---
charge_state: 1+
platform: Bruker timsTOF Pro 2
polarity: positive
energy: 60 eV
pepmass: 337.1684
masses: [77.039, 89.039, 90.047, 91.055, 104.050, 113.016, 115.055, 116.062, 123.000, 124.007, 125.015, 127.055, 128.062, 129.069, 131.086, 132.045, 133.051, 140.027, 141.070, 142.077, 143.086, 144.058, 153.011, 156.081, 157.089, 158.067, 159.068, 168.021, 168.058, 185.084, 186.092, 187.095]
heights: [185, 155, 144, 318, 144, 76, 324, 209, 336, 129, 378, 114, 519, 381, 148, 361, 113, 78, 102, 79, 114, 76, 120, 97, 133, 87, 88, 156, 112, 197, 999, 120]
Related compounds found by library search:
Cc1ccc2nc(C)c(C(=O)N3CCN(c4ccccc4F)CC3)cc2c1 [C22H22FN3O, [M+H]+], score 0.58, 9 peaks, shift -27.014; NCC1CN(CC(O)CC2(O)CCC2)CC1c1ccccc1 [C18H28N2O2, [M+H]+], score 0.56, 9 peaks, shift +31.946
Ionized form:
[M+H]+
Possible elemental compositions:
C18H25ClN2O2 (+2.0 ppm), C16H24N4O2S (-2.6 ppm), C8H23ClF2N8O2 (+3.2 ppm), C12H25F4N2O2P (+6.4 ppm), C23H25Cl (-10.0 ppm); 44 CHNOPSFCl formulas within 10 ppm
Formula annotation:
C18H25ClN2O2
Parent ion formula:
C18H26ClN2O2+
Which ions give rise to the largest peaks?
186.092 C12H12NO+; 132.045 C8H6NO+; 125.015 C7H6Cl+; 123.000 C7H4Cl+; 91.055 C7H7+
Which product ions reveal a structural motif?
125.015 = chlorobenzyl, 91.055 = benzyl/tropylium, 77.039 = phenyl
Resolved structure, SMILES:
C=C(C)CN(C)C(=O)c1cc(CNC(=O)C(C)(C)C)ccc1Cl
